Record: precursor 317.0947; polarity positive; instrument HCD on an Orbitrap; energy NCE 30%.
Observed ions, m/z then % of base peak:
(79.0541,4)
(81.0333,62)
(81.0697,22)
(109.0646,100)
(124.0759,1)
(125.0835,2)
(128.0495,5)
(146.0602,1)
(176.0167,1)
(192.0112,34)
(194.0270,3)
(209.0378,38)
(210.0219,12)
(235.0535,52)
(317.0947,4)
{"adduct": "[M+H]+", "formula": "C16H16N2O3S", "smiles": "CC(Cc1ccoc1)NS(=O)(=O)c1cccc2cccnc12"}
